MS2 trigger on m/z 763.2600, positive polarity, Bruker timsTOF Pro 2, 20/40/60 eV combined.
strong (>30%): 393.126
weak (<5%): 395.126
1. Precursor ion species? [2M+Na]+
2. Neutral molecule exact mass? 370.1351
3. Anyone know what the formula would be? C20H22N2O3S
